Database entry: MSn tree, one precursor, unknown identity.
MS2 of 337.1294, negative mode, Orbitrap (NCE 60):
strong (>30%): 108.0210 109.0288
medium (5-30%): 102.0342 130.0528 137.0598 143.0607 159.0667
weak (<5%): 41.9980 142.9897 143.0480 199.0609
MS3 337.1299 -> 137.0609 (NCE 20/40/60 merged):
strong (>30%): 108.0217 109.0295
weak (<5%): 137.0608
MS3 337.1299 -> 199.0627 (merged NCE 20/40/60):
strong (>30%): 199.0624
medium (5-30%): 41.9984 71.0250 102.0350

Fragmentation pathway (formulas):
C18H17N4O3- -(C10H8N4O)-> C8H9O2-
C18H17N4O3- -(C8H10O2)-> C10H7N4O-
ADDUCT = [M-H]-
FORMULA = C18H18N4O3
SMILES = CCOc1ccccc1OCC(=O)NN=C1N=C(N)c2ccccc21
